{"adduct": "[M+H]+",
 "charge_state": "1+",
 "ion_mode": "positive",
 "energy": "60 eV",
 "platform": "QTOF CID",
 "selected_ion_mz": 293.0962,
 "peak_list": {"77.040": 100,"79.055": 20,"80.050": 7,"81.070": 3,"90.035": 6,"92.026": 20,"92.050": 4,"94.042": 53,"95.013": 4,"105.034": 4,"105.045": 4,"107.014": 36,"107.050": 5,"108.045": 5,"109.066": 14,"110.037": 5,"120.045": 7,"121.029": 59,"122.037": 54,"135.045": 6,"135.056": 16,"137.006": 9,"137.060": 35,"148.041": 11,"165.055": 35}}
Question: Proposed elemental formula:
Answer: C14H16N2O3S
Question: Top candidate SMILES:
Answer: C=C(C)CSc1nnc(-c2ccc(OC)c(OC)c2)o1
